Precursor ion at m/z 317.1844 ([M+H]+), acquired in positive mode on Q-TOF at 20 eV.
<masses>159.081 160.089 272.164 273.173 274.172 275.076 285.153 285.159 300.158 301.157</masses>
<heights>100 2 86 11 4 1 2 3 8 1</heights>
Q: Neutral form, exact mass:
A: 316.1787
Q: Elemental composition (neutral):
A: C18H24N2O3
Q: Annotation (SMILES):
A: COCC1(C(N)=O)CCCN1C(=O)c1ccc2c(c1)CCCC2
